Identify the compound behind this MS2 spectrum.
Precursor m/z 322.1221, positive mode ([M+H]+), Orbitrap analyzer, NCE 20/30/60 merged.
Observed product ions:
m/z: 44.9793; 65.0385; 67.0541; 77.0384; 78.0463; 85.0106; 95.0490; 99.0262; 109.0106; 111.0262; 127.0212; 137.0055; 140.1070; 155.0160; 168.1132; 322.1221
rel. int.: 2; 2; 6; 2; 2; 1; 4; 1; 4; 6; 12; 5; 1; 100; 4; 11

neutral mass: 321.1147
fragments: 155.0160 C7H7O2S+; 137.0055 C7H5OS+; 127.0212 C6H7OS+; 111.0262 C6H7S+; 67.0541 C5H7+
formula: C15H19N3O3S
groups: carboxylic acid; tertiary amine; piperidine; thiophene
smiles: Cc1noc(C2CCCN(Cc3cc(C(=O)O)sc3C)C2)n1
